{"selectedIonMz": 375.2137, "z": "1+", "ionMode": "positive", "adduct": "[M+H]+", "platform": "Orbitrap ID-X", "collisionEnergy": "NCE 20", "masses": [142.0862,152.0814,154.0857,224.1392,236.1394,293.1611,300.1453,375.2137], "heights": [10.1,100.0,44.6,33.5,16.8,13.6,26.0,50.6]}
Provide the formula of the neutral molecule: C18H26N6O3. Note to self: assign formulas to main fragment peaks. 300.1453 C15H18N5O2+; 293.1611 C14H21N4O3+; 236.1394 C12H18N3O2+; 224.1392 C11H18N3O2+; 154.0857 C8H12NO2+; 152.0814 C7H10N3O+; 142.0862 C7H12NO2+. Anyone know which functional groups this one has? lactam; methoxy; pyrazole; pyrimidine. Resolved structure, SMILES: CCOc1cc(NCC2CC(=O)N(CCOC)C2c2cnn(C)c2)ncn1.
